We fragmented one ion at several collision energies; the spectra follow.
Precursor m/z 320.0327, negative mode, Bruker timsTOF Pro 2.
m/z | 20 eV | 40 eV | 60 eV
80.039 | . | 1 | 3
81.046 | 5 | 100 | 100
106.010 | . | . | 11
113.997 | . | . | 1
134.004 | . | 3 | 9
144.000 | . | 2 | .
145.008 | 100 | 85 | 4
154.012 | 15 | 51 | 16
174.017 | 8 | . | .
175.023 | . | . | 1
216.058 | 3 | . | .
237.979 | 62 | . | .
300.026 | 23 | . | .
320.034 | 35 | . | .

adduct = [M-H]-
fragments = 300.026 C11H8F2N3O3S-, 237.979 C7H3F3NO3S-, 154.012 C7H2F2NO-, 145.008 C4H5N2O2S-
formula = C11H10F3N3O3S
smiles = Cc1[nH]ncc1S(=O)(=O)Nc1cc(C(F)(F)F)ccc1O
